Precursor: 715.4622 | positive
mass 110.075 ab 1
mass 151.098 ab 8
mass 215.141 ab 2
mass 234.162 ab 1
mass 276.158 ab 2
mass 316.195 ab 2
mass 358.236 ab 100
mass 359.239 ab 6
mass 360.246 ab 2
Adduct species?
[2M+H]+
Which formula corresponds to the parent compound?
C18H27N7O
Q: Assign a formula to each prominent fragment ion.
358.236 C18H28N7O+; 151.098 C7H11N4+
Connectivity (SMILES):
C1CCCCC1c1nn(C)cc1NC(=O)C1Cn2c(C)nnc2CN1C
Instrument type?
Bruker timsTOF Pro 2
CE:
60 eV
CCS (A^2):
266.5
